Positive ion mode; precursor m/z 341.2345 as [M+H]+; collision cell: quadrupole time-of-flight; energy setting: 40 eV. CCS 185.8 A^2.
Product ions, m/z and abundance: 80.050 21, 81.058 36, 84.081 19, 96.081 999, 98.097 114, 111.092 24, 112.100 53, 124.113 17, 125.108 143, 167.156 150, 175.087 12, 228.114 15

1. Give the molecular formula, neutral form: C20H28N4O
2. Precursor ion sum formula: C20H29N4O+
3. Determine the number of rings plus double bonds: 9
4. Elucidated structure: Cc1ccccc1Cc1nnc(CN2CC(N3CCCC3)CC2C)o1
